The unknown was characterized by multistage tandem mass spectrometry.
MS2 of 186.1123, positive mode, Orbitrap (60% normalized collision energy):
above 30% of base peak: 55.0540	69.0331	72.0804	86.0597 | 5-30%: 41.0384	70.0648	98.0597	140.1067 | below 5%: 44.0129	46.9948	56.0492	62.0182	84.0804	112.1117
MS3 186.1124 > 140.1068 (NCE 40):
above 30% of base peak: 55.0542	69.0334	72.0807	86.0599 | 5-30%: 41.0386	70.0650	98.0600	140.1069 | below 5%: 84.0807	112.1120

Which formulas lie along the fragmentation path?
C9H16NO3+ -(CH2O2)-> C8H14NO+
ADDUCT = [M+H]+
FORMULA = C9H15NO3
SMILES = O=C(O)C(C(C)C)N1CCCC1=O
